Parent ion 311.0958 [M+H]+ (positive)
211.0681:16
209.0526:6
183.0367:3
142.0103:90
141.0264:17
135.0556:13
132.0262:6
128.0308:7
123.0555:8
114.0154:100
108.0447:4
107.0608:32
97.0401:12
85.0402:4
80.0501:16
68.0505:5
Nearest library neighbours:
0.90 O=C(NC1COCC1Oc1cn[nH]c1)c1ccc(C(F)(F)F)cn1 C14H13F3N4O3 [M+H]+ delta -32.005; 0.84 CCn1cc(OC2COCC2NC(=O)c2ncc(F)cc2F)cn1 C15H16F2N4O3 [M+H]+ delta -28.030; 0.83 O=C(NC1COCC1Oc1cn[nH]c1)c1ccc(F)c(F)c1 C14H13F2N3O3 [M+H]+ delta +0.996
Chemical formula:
C13H12F2N4O3
Formula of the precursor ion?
C13H13F2N4O3+
Q: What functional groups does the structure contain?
amide, pyridine, pyrazole, aryl fluoride
Proposed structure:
O=C(NC1COCC1Oc1cn[nH]c1)c1ncc(F)cc1F
Instrument:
Bruker timsTOF Pro 2
Which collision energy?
40 eV
Collision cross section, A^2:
165.1
